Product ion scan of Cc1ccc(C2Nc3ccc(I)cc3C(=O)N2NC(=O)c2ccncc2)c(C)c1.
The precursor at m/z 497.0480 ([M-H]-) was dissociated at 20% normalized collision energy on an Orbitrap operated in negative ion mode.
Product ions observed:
ABUNDANT, > 30 %: m/z 162.0312 497.0482
LESS ABUNDANT, 5–30 %: m/z 126.9053 136.0519 360.9973 362.0049 390.9701
LOW ABUNDANCE, ≤ 5 %: m/z 118.0413 252.1141 270.9377
